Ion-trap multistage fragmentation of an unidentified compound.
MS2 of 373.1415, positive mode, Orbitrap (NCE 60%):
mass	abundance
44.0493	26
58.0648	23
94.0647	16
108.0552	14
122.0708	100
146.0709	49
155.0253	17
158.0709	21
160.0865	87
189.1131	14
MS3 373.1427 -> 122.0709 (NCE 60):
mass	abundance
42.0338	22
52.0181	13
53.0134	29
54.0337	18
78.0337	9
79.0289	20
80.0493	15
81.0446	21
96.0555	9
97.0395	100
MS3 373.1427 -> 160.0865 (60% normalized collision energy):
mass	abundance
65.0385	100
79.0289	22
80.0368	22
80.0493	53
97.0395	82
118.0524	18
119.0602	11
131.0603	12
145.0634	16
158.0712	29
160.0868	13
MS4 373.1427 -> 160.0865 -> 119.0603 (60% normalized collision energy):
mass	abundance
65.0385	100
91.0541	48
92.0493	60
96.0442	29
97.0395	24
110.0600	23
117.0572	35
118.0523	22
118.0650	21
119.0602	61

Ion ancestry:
C19H22ClN4O2+ -(C13H14ClNO2)-> C6H8N3+
C19H22ClN4O2+ -(C10H12ClNO2)-> C9H10N3+ -(C2H3N)-> C7H7N2+
PRECURSOR_TYPE: [M+H]+
Molecular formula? C19H21ClN4O2
Annotation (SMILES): Cc1cc(OCC(=O)N2CC3CN(c4ncccn4)CC3C2)ccc1Cl
